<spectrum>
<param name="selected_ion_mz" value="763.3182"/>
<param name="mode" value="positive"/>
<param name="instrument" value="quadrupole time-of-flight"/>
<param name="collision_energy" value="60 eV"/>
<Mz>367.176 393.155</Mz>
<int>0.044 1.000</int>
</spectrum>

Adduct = [2M+Na]+
Formula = C19H22N4O4
Precursor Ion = C38H44N8NaO8+
